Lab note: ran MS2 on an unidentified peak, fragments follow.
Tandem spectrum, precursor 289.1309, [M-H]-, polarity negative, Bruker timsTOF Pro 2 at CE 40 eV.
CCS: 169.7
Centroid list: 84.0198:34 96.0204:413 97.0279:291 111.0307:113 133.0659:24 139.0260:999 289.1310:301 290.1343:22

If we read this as [M-H]-, the neutral should be 289.1309 + 1.0073 = 290.1382 Da.
Accurate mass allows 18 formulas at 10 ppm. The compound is C14H18N4O3 (+1.0 ppm, 8 rings plus double bonds).
Going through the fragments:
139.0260 C4H3N4O2-, loss of C10H14O
111.0307 C3H3N4O-, loss of C11H14O2
96.0204 C3H2N3O-, loss of C11H15NO2
84.0198 C2H2N3O-, loss of C12H15NO2
Candidate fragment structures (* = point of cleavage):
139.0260 *C(=O)NCc1n[nH]c(=O)[nH]1
111.0307 *NCc1n[nH]c(=O)[nH]1
96.0204 *Cc1n[nH]c(=O)[nH]1
84.0198 *c1n[nH]c(=O)[nH]1
Best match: COc1ccc(C(C)(C)C(=O)NCc2n[nH]c(=O)[nH]2)cc1 [C14H18N4O3]
